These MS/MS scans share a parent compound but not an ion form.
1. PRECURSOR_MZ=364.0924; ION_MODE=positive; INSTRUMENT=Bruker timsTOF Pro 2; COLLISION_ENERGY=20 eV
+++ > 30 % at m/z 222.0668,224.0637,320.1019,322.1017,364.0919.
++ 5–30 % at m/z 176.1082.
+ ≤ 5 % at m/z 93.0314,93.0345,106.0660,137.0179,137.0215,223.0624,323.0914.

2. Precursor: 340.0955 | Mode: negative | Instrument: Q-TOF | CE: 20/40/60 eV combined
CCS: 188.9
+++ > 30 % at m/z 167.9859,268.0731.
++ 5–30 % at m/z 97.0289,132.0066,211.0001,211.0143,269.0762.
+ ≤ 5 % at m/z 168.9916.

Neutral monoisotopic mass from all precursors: 341.1032 from 364.0924 as [M+Na]+; 341.1028 from 340.0955 as [M-H]-.
- Which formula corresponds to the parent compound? C16H20ClNO5
- Assign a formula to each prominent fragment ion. from the [M+Na]+ precursor, 320.1019 C15H20ClNNaO3+; 222.0668 C10H14ClNNaO+; 176.1082 C11H14NO+
- SMILES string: CC(C)COc1ccc(NC(=O)C2(C(=O)O)CCCO2)cc1Cl
